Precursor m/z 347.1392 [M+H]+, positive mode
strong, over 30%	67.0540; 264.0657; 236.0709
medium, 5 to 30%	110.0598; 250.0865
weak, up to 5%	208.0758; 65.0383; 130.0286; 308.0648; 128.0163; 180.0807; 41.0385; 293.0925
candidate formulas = C21H18N2O3 (+0.5 ppm), C14H18N8OS (-1.5 ppm), C12H27ClN2O5S (-2.9 ppm), C15H19N6O2P (+3.5 ppm); 39 CHNOPSFCl formulas within 5 ppm
formula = C21H18N2O3
smiles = Cc1cc(N2C(=O)c3ccccc3C2=O)ccc1C(=O)N1CC=CCC1
instrument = Orbitrap ID-X
collision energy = NCE 45
